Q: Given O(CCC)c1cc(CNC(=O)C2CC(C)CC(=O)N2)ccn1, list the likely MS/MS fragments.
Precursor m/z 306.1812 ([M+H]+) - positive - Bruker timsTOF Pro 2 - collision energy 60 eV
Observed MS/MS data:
big peaks [30-100%]: 69.034 80.050 96.045 108.045
mid-size peaks [5-30%]: 125.071 78.034 112.076 123.056 107.060
